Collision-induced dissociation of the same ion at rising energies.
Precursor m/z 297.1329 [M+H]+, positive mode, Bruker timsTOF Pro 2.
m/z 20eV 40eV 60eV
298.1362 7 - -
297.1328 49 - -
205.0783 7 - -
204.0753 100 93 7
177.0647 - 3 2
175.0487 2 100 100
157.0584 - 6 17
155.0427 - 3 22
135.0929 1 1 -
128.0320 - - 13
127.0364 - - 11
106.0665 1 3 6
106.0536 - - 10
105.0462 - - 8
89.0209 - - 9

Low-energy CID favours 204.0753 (C8H9F3N3+), whereas high-energy CID favours 175.0487 (C7H6F3N2+).
Q: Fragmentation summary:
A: 204.0753 C8H9F3N3+; 175.0487 C7H6F3N2+; 157.0584 C7H7F2N2+; 155.0427 C7H5F2N2+; 128.0320 C6H4F2N+
Q: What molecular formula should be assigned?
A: C14H15F3N4
Q: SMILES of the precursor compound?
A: FC(F)(F)c1n[nH]c2c1CN(CCc1ccccn1)CC2
